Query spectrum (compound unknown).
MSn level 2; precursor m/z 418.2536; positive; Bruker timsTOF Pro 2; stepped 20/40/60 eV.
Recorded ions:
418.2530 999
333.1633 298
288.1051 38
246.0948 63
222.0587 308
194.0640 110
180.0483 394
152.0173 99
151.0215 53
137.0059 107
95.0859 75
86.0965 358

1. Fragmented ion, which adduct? [M+H]+
2. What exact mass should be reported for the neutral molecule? 417.2450
3. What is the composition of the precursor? C23H36N3O2S+
4. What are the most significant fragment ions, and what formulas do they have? 333.1633 C18H25N2O2S+; 222.0587 C11H12NO2S+; 194.0640 C10H12NOS+; 180.0483 C9H10NOS+; 152.0173 C7H6NOS+; 137.0059 C7H5OS+; 95.0859 C7H11+; 86.0965 C5H12N+
5. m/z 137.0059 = C7H5OS+
6. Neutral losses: C5H11N (piperidine) to 333.1633
7. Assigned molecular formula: C23H35N3O2S
8. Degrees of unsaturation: 8
9. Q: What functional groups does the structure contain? amide, tertiary amine, thioether, benzene ring, piperidine
10. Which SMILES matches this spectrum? CN(C)C(=O)CSc1ccccc1C(=O)NCC1(N2CCCCC2)CCCCC1
